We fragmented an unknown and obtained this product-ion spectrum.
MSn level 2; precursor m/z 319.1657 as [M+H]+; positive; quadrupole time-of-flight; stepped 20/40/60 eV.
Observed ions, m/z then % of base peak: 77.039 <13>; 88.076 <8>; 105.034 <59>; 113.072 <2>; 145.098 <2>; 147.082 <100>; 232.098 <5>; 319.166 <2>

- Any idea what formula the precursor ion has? C17H23N2O4+
- Assign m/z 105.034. C7H5O+
- Which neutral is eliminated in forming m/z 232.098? C4H9NO
- Write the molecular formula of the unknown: C17H22N2O4
- Count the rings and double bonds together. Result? 8
- Structure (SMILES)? O1CCCC1(C(=O)N1CC(=O)N(CCOC)C1)c1ccccc1
